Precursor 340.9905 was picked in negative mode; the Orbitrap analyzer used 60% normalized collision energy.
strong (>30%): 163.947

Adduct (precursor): [M-H]-. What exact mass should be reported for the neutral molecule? 341.9974. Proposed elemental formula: C14H9Cl2FN2O3. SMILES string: COC(=O)c1cccc(NC(=O)c2cc(F)c(Cl)nc2Cl)c1. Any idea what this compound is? methyl3-{[(2,6-dichloro-5-fluoro-3-pyridinyl)carbonyl]amino}benzoate.
